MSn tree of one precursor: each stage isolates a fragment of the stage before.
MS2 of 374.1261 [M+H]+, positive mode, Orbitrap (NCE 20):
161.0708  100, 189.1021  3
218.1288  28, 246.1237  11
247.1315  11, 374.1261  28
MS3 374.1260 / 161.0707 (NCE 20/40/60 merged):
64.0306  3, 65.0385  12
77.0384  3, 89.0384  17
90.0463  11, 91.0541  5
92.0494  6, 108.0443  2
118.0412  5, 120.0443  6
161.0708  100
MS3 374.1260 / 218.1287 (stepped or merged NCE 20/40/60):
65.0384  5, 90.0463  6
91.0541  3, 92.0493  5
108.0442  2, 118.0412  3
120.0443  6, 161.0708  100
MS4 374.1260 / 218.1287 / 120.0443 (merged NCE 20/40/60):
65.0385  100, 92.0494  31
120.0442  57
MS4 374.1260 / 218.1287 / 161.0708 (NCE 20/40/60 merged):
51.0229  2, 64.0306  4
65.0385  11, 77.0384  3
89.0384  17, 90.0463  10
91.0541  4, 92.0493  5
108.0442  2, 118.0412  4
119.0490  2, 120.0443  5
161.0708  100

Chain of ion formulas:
C19H21ClN3O3+, minus C10H12ClNO2 gives C9H9N2O+
C19H21ClN3O3+, minus C7H5ClO2 gives C12H16N3O+, minus C3H7N gives C9H9N2O+
1. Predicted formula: C19H20ClN3O3
2. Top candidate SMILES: Cn1nc(CNC(=O)C(C)(C)Oc2ccc(Cl)cc2)cc1-c1ccco1
